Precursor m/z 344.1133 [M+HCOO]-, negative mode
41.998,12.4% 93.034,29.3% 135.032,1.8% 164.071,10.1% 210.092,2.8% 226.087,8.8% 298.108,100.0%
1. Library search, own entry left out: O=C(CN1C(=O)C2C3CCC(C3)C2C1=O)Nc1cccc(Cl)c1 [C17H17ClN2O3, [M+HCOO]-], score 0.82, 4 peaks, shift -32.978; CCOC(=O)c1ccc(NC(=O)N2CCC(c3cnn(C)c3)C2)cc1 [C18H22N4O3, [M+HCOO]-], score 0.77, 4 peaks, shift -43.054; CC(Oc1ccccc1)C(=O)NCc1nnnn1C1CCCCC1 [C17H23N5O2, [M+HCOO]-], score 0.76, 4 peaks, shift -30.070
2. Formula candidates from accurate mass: C9H21N3O6S (0.0 ppm), C17H17NO4 (-2.2 ppm), C8H19FN5O4P (-2.6 ppm), C10H17N7O2S (-4.5 ppm); 17 CHNOPSFCl formulas within 5 ppm
3. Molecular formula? C17H17NO4
4. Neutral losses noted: CH2O2 (formic acid from the adduct) to 298.108
5. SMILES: c1ccc(C(=O)O)cc1CNC(=O)c1ccc(OCC)cc1
6. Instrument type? Orbitrap ID-X
7. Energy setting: NCE 15/20/60 merged
